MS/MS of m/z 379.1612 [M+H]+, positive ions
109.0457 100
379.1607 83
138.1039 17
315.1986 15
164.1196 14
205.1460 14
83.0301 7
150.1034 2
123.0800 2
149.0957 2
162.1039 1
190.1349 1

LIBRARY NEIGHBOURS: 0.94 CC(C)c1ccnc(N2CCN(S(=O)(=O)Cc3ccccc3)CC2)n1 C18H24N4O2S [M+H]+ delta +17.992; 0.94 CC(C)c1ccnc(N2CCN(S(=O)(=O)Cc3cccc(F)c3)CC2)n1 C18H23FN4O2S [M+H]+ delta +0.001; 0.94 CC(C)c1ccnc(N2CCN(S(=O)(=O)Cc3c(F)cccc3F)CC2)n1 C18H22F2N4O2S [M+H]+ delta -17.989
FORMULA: C18H23FN4O2S
FRAGMENTS: 109.0457 C7H6F+
DIAGNOSTIC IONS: 109.0457 = fluorobenzyl
RDBE: 9
SMILES: CC(C)c1ccnc(N2CCN(S(=O)(=O)Cc3ccccc3F)CC2)n1
INSTRUMENT: Bruker timsTOF Pro 2
COLLISION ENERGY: stepped 20/40/60 eV
